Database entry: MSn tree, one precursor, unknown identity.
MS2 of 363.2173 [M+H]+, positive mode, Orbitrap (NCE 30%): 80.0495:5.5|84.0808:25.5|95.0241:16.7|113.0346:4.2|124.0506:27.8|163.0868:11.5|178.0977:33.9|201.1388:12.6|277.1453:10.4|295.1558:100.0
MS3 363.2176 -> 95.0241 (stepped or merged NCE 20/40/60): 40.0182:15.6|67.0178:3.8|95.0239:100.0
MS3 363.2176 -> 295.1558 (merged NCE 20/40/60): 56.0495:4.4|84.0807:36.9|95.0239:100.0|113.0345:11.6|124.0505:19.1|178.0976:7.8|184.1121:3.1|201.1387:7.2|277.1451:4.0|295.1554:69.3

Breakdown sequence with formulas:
C22H27N4O+ -(C18H24N2)-> C4H3N2O+
C22H27N4O+ -(C5H8)-> C17H19N4O+
FORMULA: C22H26N4O
SMILES: O=C(c1ccnn1C1CCCC1)N1CCC(c2c[nH]c3ccccc23)CC1
